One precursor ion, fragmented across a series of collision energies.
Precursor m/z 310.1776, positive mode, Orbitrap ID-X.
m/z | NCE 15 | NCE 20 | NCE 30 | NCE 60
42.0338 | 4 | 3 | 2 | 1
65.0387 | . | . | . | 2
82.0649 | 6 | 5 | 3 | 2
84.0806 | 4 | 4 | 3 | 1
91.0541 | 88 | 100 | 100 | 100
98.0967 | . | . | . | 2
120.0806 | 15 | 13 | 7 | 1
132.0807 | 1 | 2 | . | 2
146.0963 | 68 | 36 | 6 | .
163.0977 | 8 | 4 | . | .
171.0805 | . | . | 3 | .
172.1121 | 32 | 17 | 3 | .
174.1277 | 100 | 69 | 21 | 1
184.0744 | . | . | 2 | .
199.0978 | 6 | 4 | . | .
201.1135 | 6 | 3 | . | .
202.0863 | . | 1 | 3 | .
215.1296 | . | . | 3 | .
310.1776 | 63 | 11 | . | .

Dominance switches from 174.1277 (C12H16N+) to 91.0541 (C7H7+) across the collision energy range.
Q: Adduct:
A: [M+H]+
Q: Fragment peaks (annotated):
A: 174.1277 C12H16N+, 172.1121 C12H14N+, 146.0963 C10H12N+, 120.0806 C8H10N+, 91.0541 C7H7+
Q: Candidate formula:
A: C16H19N7
Q: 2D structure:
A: c1ccc(CN2CCC(Nc3ccc4nnnn4n3)CC2)cc1
